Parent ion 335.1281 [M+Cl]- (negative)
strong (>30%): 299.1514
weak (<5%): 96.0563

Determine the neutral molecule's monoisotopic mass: 300.1586. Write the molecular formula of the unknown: C16H20N4O2. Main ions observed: 299.1514 C16H19N4O2-, 96.0563 C4H6N3-. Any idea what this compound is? N-(3-acetylphenyl)-3-(3,5-dimethyl-1H-1,2,4-triazol-1-yl)butanamide. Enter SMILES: CC(=O)c1cccc(NC(=O)CC(C)n2nc(C)nc2C)c1. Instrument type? Orbitrap ID-X. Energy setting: NCE 20.
